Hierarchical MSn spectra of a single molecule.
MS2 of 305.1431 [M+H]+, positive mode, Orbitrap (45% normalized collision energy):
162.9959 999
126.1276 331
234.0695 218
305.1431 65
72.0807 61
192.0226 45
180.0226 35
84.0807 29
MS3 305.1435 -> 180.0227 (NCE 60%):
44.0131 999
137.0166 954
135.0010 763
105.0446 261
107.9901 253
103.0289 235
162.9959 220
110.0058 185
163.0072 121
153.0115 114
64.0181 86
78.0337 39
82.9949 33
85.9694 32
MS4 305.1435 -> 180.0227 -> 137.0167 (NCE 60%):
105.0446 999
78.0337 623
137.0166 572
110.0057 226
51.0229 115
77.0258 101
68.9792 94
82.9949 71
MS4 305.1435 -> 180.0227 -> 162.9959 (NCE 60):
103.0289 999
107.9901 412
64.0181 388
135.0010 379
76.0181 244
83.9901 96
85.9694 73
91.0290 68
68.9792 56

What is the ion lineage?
C15H21N4OS+ -(C8H15N)-> C7H6N3OS+ -(CHNO)-> C6H5N2S+
C15H21N4OS+ -(C8H15N)-> C7H6N3OS+ -(H3N)-> C7H3N2OS+
formula: C15H20N4OS
smiles: O=C(NCCCCN1CCCC1)c1ccc2nsnc2c1
